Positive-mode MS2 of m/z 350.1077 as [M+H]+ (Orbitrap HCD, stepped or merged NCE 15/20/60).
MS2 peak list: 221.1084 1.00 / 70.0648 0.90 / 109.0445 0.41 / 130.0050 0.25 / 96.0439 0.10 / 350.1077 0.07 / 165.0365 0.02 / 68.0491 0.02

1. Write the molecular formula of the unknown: C17H17ClFN3O2
2. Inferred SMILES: O=C(NCc1ccc(F)cc1)N1CCC(Oc2ccncc2Cl)C1
